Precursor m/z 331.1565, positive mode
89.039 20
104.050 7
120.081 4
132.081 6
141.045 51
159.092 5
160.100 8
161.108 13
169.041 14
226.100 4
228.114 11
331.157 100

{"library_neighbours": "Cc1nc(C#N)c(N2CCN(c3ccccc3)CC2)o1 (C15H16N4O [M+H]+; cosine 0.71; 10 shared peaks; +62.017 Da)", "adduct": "[M+H]+", "formula": "C20H18N4O", "smiles": "N#Cc1nc(-c2ccccc2)oc1N1CCN(c2ccccc2)CC1", "instrument": "Bruker timsTOF Pro 2", "collision_energy": "stepped 20/40/60 eV", "ccs": "186.6"}
